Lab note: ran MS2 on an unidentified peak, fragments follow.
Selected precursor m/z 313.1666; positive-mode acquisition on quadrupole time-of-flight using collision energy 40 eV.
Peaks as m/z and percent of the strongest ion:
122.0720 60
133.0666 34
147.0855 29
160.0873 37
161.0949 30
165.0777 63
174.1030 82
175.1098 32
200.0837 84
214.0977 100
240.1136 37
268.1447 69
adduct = [M+H]+
neutral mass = 312.1586
precursor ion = C17H21N4O2+
fragments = 268.1447 C16H18N3O+; 200.0837 C11H10N3O+; 174.1030 C10H12N3+
formula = C17H20N4O2
rdbe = 10
smiles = NC(=O)c1cncc(N2CCCC(COc3ccccc3)C2)n1
